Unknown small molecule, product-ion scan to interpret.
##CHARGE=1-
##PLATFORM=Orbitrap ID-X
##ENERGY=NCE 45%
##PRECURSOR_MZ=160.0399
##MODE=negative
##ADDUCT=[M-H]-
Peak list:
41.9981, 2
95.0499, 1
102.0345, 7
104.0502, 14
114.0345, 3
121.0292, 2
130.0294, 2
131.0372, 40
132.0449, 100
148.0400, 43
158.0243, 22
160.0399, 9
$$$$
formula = C9H7NO2
groups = aldehyde; phenol; benzene ring; indole
name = 4-hydroxy-1H-indole-3-carbaldehyde
smiles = O=Cc1c[nH]c2cccc(O)c12
